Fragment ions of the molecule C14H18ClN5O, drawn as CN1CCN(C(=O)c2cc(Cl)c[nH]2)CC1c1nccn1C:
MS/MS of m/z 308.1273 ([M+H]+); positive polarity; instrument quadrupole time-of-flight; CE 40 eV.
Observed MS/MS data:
99.0922 <100>
83.0609 <40>
97.0764 <10>
226.0748 <8>
70.0656 <6>
98.0841 <4>
127.9901 <3>
Collision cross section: 169.0
